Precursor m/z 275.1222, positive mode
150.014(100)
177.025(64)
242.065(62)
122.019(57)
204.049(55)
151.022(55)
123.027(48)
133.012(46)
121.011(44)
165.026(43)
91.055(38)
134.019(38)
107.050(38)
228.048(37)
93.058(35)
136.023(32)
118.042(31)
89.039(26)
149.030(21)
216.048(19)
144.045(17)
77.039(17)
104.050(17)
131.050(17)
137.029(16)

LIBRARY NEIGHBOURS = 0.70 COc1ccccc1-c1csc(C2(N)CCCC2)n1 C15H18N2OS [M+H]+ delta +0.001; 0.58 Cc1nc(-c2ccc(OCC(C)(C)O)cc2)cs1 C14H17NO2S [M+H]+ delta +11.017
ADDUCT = [M+H]+
FORMULA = C15H18N2OS
PRECURSOR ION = C15H19N2OS+
FRAGMENTS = 242.065 C14H12NOS+; 204.049 C11H10NOS+; 177.025 C9H7NOS+; 123.027 C7H7S+; 122.019 C7H6S+
SMILES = COc1ccccc1-c1csc(C2CCNCC2)n1
INSTRUMENT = Bruker timsTOF Pro 2
COLLISION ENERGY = 60 eV
CCS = 161.7
